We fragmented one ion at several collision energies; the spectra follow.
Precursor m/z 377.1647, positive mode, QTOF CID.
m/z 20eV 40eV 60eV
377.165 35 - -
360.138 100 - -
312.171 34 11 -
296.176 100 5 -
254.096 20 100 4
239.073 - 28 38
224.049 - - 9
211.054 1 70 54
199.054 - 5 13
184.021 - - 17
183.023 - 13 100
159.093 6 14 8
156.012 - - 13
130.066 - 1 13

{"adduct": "[M+H]+", "formula": "C18H24N4O3S", "smiles": "NS(=O)(=O)c1ccc(N2CCN(Cc3noc4c3CCCC4)CC2)cc1", "name": "4-{4-[(4,5,6,7-tetrahydro-1,2-benzoxazol-3-yl)methyl]piperazin-1-yl}benzene-1-sulfonamide"}
